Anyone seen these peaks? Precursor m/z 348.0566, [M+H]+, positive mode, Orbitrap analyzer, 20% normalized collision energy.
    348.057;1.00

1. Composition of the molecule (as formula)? C14H7F6N3O
